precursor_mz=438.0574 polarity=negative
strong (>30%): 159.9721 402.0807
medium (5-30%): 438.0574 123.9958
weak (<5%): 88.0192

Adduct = [M+Cl]-
Formula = C17H23Cl2N3O2S
Smiles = O=C(NCC1(N2CCOCC2)CCSCC1)Nc1ccc(Cl)c(Cl)c1
Instrument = Orbitrap ID-X, MSn scans merged into one pseudo-MS2
Collision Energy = stepped or merged NCE 20/30/40/60
